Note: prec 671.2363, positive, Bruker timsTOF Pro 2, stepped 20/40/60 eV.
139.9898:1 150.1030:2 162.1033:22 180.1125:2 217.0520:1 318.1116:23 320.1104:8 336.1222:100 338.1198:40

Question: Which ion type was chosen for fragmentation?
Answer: [2M+H]+
Question: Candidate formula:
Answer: C15H18ClN5O2
Question: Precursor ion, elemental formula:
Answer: C30H37Cl2N10O4+
Question: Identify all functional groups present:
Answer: amide, alcohol, pyridine, aryl chloride
Question: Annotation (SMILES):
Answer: Cn1cnnc1C1CC(O)C(CNC(=O)c2cncc(Cl)c2)C1
